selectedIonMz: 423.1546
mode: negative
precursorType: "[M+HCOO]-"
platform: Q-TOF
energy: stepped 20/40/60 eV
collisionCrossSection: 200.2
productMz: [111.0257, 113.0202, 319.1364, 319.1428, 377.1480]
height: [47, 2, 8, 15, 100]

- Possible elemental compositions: C12H28FN2O8P (-0.9 ppm), C18H26F3O3P (-2.0 ppm), C20H21F3N2O2 (+2.3 ppm), C9H25Cl2FN10O (-2.6 ppm), C15H28ClN4O3P (-6.2 ppm); 102 CHNOPSFCl formulas within 10 ppm
- Neutral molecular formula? C20H21F3N2O2
- Label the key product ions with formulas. 377.1480 C20H20F3N2O2-, 319.1428 C18H18F3N2-, 111.0257 C6H4FO-
- Molecular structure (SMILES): O=C(COc1ccc(F)cc1)NC1CCN(Cc2ccc(F)c(F)c2)CC1
- Compound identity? N-{1-[(3,4-difluorophenyl)methyl]piperidin-4-yl}-2-(4-fluorophenoxy)acetamide
